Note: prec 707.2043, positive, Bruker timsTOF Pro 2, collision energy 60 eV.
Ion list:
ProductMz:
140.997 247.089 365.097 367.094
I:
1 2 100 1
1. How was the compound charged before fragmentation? [2M+Na]+
2. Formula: C15H22N2O3S2
3. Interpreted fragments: 365.097 C15H22N2NaO3S2+
4. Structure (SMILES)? C=CCN(C(=O)c1csc(C(C)(C)C)n1)C1CCS(=O)(=O)C1
